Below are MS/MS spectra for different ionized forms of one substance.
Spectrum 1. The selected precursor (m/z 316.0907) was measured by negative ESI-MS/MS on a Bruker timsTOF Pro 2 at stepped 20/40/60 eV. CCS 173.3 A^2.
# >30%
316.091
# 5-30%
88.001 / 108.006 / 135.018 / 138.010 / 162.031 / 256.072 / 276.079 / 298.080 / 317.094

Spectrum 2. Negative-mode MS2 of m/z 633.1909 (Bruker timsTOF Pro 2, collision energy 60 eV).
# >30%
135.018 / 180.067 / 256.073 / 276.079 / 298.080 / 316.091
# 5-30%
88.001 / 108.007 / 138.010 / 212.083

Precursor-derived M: 317.0980 from 316.0907 as [M-H]-; 317.0991 from 633.1909 as [2M-H]-.
So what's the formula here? C13H14F3N3O3
Fragment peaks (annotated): from the [M-H]- precursor, 298.080 C13H11F3N3O2-, 276.079 C13H11FN3O3-, 256.072 C13H10N3O3-, 138.010 C5HFN3O-, 135.018 C4H2F3N2-
Write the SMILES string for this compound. O=C(NC1CC2CC(C(=O)O)CC21)c1[nH]ncc1C(F)(F)F
